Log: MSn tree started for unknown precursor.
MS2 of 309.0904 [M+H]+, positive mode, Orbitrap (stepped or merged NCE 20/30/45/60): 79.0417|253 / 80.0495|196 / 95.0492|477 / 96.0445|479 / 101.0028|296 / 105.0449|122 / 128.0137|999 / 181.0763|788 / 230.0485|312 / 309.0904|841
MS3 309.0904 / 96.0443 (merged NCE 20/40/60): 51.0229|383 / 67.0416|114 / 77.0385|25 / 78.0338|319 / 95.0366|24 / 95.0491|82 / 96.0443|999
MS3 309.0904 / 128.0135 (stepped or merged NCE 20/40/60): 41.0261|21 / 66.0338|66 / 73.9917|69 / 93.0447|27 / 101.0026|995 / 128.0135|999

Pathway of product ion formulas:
C17H14ClN4+, minus C12H9N2 gives C5H5ClN2+
Write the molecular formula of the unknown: C17H13ClN4
Tentative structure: Clc1ccc(NN=C(c2ccccc2)c2ccccn2)nc1
So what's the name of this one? JIB 04
